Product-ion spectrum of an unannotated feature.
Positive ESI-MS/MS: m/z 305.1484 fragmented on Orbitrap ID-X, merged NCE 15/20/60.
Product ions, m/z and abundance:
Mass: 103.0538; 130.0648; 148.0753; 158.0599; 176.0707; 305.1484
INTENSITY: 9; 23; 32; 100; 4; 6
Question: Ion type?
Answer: [M+H]+
Question: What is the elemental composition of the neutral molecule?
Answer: C16H20N2O4
Question: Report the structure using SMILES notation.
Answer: COCC(C)(CC(=O)O)NC(=O)c1cccc2c1ccn2C
